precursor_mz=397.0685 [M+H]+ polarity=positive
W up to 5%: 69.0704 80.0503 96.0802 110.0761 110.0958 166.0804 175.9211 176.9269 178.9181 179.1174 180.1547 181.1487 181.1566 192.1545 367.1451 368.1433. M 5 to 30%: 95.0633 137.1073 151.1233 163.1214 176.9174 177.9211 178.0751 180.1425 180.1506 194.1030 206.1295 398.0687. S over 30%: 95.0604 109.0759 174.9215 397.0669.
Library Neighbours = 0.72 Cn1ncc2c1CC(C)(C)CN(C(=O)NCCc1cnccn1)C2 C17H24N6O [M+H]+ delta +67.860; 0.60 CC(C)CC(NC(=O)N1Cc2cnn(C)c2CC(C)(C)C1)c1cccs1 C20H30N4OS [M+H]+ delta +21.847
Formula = C16H21BrN4OS
Fragments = 206.1295 C11H16N3O+, 180.1506 C10H18N3+, 174.9215 C5H4BrS+, 163.1214 C10H15N2+, 151.1233 C9H15N2+, 137.1073 C8H13N2+, 109.0759 C6H9N2+, 95.0604 C5H7N2+
Smiles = c1(CNC(=O)N2Cc3cnn(C)c3CC(C)(C)C2)ccc(Br)s1
Instrument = Bruker timsTOF Pro 2
Collision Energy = stepped 20/40/60 eV
Ccs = 181.7
